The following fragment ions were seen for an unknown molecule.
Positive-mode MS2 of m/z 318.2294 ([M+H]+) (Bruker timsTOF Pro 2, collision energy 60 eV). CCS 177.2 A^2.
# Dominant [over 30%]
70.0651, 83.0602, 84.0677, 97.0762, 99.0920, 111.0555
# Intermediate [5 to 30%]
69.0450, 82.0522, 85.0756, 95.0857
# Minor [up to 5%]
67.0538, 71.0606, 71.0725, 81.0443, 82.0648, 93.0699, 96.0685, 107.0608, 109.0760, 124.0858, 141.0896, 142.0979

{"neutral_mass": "317.2216", "precursor_ion": "C17H28N5O+", "fragments": "111.0555 C5H7N2O+, 99.0920 C5H11N2+, 97.0762 C5H9N2+, 95.0857 C7H11+, 85.0756 C4H9N2+, 84.0677 C4H8N2+, 83.0602 C4H7N2+, 70.0651 C4H8N+", "formula": "C17H27N5O", "rdbe": "7", "groups": "tertiary amine; urea; piperazine; imidazole", "smiles": "CN1CCN(C(=O)NCCC2=CCCC2)CC1c1nccn1C", "name": "N-[2-(cyclopent-1-en-1-yl)ethyl]-4-methyl-3-(1-methyl-1H-imidazol-2-yl)piperazine-1-carboxamide"}
